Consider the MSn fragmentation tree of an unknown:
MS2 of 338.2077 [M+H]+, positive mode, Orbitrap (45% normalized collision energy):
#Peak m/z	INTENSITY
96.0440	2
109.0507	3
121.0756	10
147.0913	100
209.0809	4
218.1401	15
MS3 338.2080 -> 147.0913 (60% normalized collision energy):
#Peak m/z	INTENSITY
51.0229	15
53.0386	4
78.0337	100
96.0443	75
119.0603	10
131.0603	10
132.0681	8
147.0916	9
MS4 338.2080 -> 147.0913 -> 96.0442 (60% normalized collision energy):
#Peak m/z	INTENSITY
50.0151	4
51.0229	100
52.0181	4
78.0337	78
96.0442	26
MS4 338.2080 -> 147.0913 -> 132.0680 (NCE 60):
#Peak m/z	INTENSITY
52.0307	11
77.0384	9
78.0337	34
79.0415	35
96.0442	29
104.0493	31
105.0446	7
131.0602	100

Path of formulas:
C18H24N7+ -(C9H13N5)-> C9H11N2+ -(CH3)-> C8H8N2+
Formula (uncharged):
C18H23N7
Record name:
1-{5-METHYL-6-PROPYL-[1,2,4]TRIAZOLO[1,5-A]PYRIMIDIN-7-YL}-4-(PYRIDIN-2-YL)PIPERAZINE
Putative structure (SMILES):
CCCc1c(C)nc2ncnn2c1N1CCN(c2ccccn2)CC1
